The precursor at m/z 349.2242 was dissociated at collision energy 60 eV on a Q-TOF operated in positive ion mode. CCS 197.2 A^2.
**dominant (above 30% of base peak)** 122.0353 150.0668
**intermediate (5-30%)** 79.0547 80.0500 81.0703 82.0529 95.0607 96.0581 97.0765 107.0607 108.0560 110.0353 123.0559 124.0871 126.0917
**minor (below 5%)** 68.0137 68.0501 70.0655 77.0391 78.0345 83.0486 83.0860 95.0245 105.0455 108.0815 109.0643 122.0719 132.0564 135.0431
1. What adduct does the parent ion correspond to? [M+H]+
2. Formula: C18H28N4O3
3. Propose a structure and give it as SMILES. CCC(C)n1ncc(NC(=O)NC2CCC(C(=O)O)CC2)c1C1CC1
4. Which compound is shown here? 4-({[1-(butan-2-yl)-5-cyclopropyl-1H-pyrazol-4-yl]carbamoyl}amino)cyclohexane-1-carboxylic acid
